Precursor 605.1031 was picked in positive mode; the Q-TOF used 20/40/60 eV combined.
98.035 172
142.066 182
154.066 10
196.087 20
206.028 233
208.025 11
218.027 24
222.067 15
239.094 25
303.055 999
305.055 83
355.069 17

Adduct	[2M+H]+
Formula	C13H10N4O3S
Smiles	O=c1nc(CN2c3cccc4cccc(c34)S2(=O)=O)[nH][nH]1
